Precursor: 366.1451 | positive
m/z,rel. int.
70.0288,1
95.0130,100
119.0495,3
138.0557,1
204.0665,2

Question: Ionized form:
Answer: [M+H]+
Question: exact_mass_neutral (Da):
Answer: 365.1376
Question: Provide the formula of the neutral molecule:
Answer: C20H19N3O4
Question: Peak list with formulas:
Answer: 95.0130 C5H3O2+
Question: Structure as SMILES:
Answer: c1ccoc1C(=O)N1CCN(C(=O)c2cc(-c3ccc(C)cc3)on2)CC1
Question: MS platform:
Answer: Orbitrap ID-X
Question: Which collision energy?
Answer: NCE 60%
